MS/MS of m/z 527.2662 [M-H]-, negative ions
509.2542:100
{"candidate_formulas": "C30H40O8 (+2.2 ppm), C18H41ClN10O4S (+2.5 ppm), C27H44O8S (-4.2 ppm); 119 CHNOPSFCl formulas within 5 ppm", "formula": "C30H40O8", "fragments": "509.2542 C30H37O7-", "rdbe": "11", "class": "Lipids and lipid-like molecules / Steroids and steroid derivatives", "smiles": "CC(CC(=O)CC(C)C1CC(=O)C2(C)C3=C(C(=O)C(O)C12C)C1(C)CCC(=O)C(C)(C)C1CC3=O)C(=O)O", "name": "Deacetyl ganoderic acid F", "instrument": "Orbitrap ID-X", "collision_energy": "NCE 20"}
